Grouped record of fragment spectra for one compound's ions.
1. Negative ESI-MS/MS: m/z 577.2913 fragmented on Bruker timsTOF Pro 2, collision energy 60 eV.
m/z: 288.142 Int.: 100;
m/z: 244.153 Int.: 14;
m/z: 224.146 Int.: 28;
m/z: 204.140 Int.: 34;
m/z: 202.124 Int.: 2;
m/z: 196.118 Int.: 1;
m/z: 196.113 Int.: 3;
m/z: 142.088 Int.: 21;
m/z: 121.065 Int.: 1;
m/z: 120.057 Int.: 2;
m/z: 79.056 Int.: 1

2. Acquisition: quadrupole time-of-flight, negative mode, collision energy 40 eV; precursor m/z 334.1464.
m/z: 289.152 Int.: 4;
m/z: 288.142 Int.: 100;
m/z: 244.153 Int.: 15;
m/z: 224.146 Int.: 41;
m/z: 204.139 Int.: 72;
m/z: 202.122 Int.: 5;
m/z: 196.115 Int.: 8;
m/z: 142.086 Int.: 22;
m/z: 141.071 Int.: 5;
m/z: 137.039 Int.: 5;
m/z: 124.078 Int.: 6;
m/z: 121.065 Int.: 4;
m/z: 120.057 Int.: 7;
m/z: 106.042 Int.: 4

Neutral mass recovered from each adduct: 289.1493 from 577.2913 as [2M-H]-; 289.1482 from 334.1464 as [M+HCOO]-.
What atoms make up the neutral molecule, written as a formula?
C14H21F2NO3
Major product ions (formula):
from the [M+HCOO]- precursor, 288.142 C14H20F2NO3-, 244.153 C13H20F2NO-, 224.146 C13H19FNO-, 204.139 C13H18NO-, 142.086 C7H12NO2-
SMILES:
O=C(O)CC1CCN(C(=O)C2CCC(F)(F)CC2)CC1
